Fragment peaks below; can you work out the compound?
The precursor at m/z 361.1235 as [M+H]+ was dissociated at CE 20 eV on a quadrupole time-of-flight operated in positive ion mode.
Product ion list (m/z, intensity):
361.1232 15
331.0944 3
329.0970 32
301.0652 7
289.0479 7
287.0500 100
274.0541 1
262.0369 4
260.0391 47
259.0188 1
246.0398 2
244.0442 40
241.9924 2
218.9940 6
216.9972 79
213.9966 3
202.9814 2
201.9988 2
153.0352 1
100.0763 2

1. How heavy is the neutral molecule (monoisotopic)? 360.1155
2. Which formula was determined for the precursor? C15H22FN2O5S+
3. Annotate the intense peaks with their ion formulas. 329.0970 C14H18FN2O4S+; 301.0652 C12H14FN2O4S+; 287.0500 C11H12FN2O4S+; 260.0391 C10H11FNO4S+; 244.0442 C10H11FNO3S+; 216.9972 C8H6FO4S+; 213.9966 C8H5FNO3S+
4. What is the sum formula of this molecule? C15H21FN2O5S
5. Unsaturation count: 6
6. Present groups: ester, amide, methoxy, sulfonamide, benzene ring, aryl fluoride
7. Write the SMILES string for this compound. CCN(CC(=O)NC(C)C)S(=O)(=O)c1cccc(F)c1C(=O)OC
